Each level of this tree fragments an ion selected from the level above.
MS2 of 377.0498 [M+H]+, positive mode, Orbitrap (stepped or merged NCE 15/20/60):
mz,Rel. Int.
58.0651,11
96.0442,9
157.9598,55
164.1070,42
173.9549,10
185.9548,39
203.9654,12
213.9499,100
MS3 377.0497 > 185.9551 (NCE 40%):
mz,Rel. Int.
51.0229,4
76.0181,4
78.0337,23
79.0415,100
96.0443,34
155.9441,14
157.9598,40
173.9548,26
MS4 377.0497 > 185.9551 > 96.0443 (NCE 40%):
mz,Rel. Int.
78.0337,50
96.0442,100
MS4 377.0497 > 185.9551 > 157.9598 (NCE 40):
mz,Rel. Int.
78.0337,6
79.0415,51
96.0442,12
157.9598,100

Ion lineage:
C17H18BrN2O3+ -(C11H13NO2)-> C6H5BrNO+ -(CO)-> C5H5BrN+
What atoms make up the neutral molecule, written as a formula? C17H17BrN2O3
Compound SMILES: CC1CN(C(=O)Cn2cc(Br)ccc2=O)Cc2ccccc2O1
